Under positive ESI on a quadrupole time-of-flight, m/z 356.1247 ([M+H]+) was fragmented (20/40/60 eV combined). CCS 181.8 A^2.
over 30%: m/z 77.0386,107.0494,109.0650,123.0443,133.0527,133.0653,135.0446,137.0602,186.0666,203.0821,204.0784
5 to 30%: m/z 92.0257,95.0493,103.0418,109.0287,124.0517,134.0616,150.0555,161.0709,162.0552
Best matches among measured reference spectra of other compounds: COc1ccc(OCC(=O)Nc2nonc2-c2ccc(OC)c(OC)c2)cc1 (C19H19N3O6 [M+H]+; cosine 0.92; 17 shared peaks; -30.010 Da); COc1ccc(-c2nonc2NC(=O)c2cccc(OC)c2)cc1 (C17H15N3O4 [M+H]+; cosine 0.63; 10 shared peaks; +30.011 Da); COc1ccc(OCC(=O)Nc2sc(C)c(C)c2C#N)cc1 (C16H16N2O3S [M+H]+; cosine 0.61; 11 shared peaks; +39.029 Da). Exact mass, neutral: 355.1168. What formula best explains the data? C18H17N3O5. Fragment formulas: 137.0602 C8H9O2+; 135.0446 C8H7O2+; 133.0527 C8H7NO+; 123.0443 C7H7O2+; 77.0386 C6H5+. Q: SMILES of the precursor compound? COc1ccc(OCC(=O)Nc2nonc2-c2ccc(OC)cc2)cc1.
